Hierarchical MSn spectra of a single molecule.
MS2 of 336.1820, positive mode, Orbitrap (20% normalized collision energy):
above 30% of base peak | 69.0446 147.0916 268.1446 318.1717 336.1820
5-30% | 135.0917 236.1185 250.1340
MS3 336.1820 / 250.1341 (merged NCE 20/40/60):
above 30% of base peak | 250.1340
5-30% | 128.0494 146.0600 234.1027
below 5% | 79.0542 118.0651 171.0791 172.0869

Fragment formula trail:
C19H22N5O+, minus C3H6N2O gives C16H16N3+
Adduct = [M+H]+
Formula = C19H21N5O
Smiles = OC(c1ncc[nH]1)C1CCN(c2cnc(-c3ccccc3)cn2)CC1
